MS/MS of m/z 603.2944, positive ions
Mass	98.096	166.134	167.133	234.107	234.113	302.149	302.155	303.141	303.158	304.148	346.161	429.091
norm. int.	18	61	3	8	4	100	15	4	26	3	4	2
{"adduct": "[2M+H]+", "formula": "C16H19N3O3", "fragments": "302.149 C16H20N3O3+; 234.113 C13H16NO3+; 166.134 C9H16N3+; 98.096 C6H12N+", "smiles": "N1(C(=O)c2ccc(O)cc2O)CCC(C)C(n2ccnc2)C1", "instrument": "Bruker timsTOF Pro 2", "collision_energy": "40 eV", "ccs": "233.7"}
